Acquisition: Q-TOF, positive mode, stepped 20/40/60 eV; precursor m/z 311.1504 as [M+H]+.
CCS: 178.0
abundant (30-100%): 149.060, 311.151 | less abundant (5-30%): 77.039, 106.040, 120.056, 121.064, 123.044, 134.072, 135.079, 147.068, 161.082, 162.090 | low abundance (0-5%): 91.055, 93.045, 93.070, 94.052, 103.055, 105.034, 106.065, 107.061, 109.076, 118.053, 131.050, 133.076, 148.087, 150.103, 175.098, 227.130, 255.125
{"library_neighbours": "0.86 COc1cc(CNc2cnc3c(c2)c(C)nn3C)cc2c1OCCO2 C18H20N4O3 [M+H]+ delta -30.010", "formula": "C17H18N4O2", "fragments": "149.060 C9H9O2+, 134.072 C7H8N3+, 123.044 C7H7O2+", "smiles": "Cc1nn(C)c2ncc(NCc3ccc4c(c3)OCCO4)cc12", "name": "N-[(2,3-dihydro-1,4-benzodioxin-6-yl)methyl]-1,3-dimethyl-1H-pyrazolo[3,4-b]pyridin-5-amine"}
